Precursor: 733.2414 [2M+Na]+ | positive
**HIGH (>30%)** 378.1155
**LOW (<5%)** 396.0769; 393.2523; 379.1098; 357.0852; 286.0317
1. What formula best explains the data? C15H16F3N5O2
2. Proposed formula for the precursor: C30H32F6N10NaO4+
3. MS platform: Bruker timsTOF Pro 2
4. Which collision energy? 60 eV
5. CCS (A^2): 262.8
